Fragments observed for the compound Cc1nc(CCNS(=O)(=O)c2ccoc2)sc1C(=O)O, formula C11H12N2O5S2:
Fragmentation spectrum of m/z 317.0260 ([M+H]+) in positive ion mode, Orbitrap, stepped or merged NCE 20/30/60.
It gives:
+++, 30-100%: 130.979 [C4H3O3S+] 158.027 [C6H8NO2S+] 170.027 [C7H8NO2S+] 317.026 [C11H13N2O5S2+]
++, 5-30%: 73.010 83.012 112.021 [C5H6NS+] 126.037 [C6H8NS+] 140.016 [C6H6NOS+] 152.016 [C7H6NOS+] 160.006 [C5H6NO3S+] 184.030 [C7H8N2O2S+]
